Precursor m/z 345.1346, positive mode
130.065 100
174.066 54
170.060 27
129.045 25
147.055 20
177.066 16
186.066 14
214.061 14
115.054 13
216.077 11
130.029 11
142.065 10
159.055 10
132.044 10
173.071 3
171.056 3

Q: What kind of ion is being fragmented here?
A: [M+H]+
Q: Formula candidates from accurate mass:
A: C20H16N4O2 (0.0 ppm), C13H26Cl2N2O4 (+1.0 ppm), C14H23F3O4S (+1.2 ppm), C10H22FN4O6P (+3.6 ppm), C13H13FN10O (+4.5 ppm); 37 CHNOPSFCl formulas within 5 ppm
Q: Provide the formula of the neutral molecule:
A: C20H16N4O2
Q: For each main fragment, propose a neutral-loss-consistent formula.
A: 174.066 C9H8N3O+, 170.060 C11H8NO+, 147.055 C8H7N2O+, 130.065 C9H8N+, 129.045 C8H5N2+
Q: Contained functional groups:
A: lactam; benzene ring; indole; pyrimidine
Q: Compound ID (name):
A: Glyantrypine
Q: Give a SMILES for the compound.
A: O=C1NCc2nc3ccccc3c(=O)n2C1Cc1c[nH]c2ccccc12
Q: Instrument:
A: Orbitrap ID-X
Q: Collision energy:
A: 60% (normalized)
